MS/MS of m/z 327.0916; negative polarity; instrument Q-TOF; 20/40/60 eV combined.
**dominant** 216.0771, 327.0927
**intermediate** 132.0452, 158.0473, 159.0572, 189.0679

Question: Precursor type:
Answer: [M-H]-
Question: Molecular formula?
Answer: C15H18ClFN2O3
Question: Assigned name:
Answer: (2S,4R)-1-[2-(3-chloro-2-ethoxyphenyl)acetyl]-4-fluoropyrrolidine-2-carboxamide
Question: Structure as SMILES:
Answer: CCOc1c(Cl)cccc1CC(=O)N1CC(F)CC1C(N)=O
